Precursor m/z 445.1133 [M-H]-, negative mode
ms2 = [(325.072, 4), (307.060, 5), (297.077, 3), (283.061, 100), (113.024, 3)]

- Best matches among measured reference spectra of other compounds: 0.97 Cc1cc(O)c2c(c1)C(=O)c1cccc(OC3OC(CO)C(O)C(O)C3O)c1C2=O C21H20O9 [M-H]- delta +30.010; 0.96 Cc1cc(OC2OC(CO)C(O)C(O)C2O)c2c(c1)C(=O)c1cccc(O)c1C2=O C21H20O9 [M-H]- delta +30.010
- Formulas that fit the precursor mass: C22H22O10 (-1.6 ppm), C26H22O5S (+4.0 ppm), C15H28ClFN4O4S2 (-4.2 ppm), C16H26ClF2N2O6P (+4.6 ppm); 160 CHNOPSFCl formulas within 5 ppm
- Deduce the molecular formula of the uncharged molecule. C22H22O10
- Fragmentation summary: 325.072 C18H13O6-, 307.060 C18H11O5-, 297.077 C17H13O5-, 283.061 C16H11O5-
- What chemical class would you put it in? Benzenoids > Anthracenes
- What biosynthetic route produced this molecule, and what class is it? Polyketides / Polycyclic aromatic polyketides / Anthraquinones and anthrones
- Structural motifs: ketone; phenol; alcohol; methoxy; glycoside; benzene ring
- Output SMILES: c12c(O)cc(C)cc1C(=O)c1cc(OC)cc(OC3OC(CO)C(O)C(O)C3O)c1C2=O
- Known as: Rheochrysin
- Instrument: Orbitrap ID-X
- CE: 20% (normalized)
